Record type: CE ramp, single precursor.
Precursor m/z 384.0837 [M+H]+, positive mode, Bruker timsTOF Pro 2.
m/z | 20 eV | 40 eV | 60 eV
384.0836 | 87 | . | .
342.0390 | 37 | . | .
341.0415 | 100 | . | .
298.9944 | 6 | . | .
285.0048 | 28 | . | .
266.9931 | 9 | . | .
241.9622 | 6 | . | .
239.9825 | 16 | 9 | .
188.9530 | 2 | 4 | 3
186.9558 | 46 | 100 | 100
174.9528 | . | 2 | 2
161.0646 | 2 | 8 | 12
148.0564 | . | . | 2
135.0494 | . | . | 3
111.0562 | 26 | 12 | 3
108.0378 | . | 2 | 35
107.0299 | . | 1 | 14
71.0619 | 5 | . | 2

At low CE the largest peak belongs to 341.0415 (C13H15BrFN4O+); by high CE, 186.9558 (C7H5BrF+) is largest.
1. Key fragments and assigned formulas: 342.0390 C12H14BrFN5O+, 341.0415 C13H15BrFN4O+, 239.9825 C10H8BrFN+, 186.9558 C7H5BrF+, 108.0378 C7H5F+, 107.0299 C7H4F+
2. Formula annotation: C15H19BrFN5O
3. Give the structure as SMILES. CC(C)N(Cc1cc(Br)ccc1F)C(=O)c1cn(CCN)nn1
